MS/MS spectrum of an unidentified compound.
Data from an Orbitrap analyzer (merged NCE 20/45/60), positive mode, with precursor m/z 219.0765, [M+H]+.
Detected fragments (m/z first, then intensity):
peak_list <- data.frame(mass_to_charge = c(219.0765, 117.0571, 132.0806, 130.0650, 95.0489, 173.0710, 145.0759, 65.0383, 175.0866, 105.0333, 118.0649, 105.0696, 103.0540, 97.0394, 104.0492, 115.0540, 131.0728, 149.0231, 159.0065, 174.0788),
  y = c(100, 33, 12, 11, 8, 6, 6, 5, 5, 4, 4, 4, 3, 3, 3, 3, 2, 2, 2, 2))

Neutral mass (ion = [M+H]+): 219.0765 - 1.0073 = 218.0692 Da.
7 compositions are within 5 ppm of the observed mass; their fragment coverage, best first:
C11H10N2O3 +0.4 ppm, 98%
C9H12F2N2S +1.4 ppm, 58%
C8H11FN2O4 -4.9 ppm, 16%
C6H11ClN6O +4.3 ppm, 15%
C8H14ClF3O +3.2 ppm, 0%
m/z 95.0489 unexplained by C9H12F2N2S; explained by C11H10N2O3 as C6H7O+.
On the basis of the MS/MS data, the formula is C11H10N2O3 (+0.4 ppm; 8 rings and double bonds).
Sub-formulas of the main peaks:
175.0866 C10H11N2O+, loss of carbon dioxide (CO2)
173.0710 C10H9N2O+, loss of formic acid (or H2O + CO) (CH2O2)
145.0759 C9H9N2+, loss of C2H2O3
105.0333 C7H5O+, loss of C4H6N2O2; benzoyl
95.0489 C6H7O+, loss of C5H4N2O2
Substructure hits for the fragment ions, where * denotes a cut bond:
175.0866 *c1ccc(-n2c(C)c[nH]c2=O)cc1
173.0710 *c1ccc(-n2c(C)c[nH]c2=O)cc1
105.0333 *C(=O)c1ccc(*)cc1
The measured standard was 4-(5-methyl-2-oxo-2,3-dihydro-1H-imidazol-1-yl)benzoic acid (C11H10N2O3), SMILES Cc1c[nH]c(=O)n1-c1ccc(C(=O)O)cc1.
